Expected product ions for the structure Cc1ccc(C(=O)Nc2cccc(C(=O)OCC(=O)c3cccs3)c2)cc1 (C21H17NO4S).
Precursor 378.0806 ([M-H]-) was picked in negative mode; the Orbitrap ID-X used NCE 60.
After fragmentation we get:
41.998 5 CNO-
60.975 7
82.995 29 C4H3S-
90.034 74 C6H4N-
91.055 15 C7H7-
92.050 52 C6H6N-
110.990 5 C5H3OS-
122.024 43
134.060 3 C8H8NO-
135.044 3 C8H7O2-
139.993 4 C6H4O2S-
196.039 7
208.076 6 C14H10NO-
209.084 100
210.091 23 C14H12NO-
212.071 4 C13H10NO2-
238.086 10 C15H12NO2-
241.073 12 C14H11NO3-
288.102 6
316.097 6
